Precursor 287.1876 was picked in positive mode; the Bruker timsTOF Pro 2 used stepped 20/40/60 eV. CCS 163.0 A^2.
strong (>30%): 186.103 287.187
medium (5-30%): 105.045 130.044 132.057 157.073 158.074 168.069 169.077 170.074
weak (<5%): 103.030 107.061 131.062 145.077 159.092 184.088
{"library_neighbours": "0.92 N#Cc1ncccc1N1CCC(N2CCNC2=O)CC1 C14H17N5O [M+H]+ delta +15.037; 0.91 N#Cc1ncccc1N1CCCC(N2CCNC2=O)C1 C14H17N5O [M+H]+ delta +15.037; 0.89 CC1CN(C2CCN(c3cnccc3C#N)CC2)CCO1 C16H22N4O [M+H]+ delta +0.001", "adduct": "[M+H]+", "formula": "C16H22N4O", "rdbe": "8", "smiles": "CC1CN(C2CCN(c3cccnc3C#N)CC2)CCO1"}
